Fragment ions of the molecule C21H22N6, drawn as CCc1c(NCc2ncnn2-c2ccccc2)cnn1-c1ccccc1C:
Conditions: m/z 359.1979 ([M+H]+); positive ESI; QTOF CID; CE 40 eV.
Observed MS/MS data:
High [> 30 %]: 107.0609, 146.0719, 214.1344
Mid [5–30 %]: 80.0498, 91.0548, 118.0657, 146.0971, 172.0873, 184.0876, 185.1076, 187.1230, 197.1076, 198.1064, 199.1103, 201.1257
CCS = 189.8
